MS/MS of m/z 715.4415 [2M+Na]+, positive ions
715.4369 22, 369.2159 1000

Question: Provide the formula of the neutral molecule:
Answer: C20H30N2O3
Question: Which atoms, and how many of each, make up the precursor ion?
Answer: C40H60N4NaO6+
Question: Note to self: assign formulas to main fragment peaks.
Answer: 369.2159 C20H30N2NaO3+
Question: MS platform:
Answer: Bruker timsTOF Pro 2
Question: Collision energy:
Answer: 20 eV
Question: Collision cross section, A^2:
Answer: 276.8
